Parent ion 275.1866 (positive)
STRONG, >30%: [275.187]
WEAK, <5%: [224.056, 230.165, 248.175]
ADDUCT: [M+H]+
CANDIDATE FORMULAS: C15H22N4O (-0.1 ppm), C12H23FN4O2 (-4.3 ppm), C10H22F4N4 (+4.6 ppm); 5 CHNOPSFCl formulas within 5 ppm
FORMULA: C15H22N4O
GROUPS: amide; secondary amine; pyridine; piperidine; pyrrolidine
SMILES: NC(=O)c1cc(N2CCC(C3CCCN3)CC2)ccn1
INSTRUMENT: Orbitrap ID-X
COLLISION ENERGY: NCE 20%
